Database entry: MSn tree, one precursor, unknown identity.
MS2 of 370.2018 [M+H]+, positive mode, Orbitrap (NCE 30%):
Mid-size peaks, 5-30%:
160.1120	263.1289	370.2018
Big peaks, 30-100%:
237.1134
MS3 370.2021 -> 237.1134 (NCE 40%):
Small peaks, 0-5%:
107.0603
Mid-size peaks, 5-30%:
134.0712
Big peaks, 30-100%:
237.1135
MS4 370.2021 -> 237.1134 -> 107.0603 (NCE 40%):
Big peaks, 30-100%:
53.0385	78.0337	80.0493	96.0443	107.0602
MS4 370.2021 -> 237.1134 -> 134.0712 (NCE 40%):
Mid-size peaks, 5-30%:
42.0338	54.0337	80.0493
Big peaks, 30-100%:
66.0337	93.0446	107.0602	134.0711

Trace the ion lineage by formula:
C23H24N5+ -(C9H11N)-> C14H13N4+
- Proposed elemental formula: C23H23N5
- Deduced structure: Cc1ccccc1N1CCN(c2nccn3nc(-c4ccccc4)cc23)CC1
- Any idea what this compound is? 1-(2-METHYLPHENYL)-4-{2-PHENYLPYRAZOLO[1,5-A]PYRAZIN-4-YL}PIPERAZINE
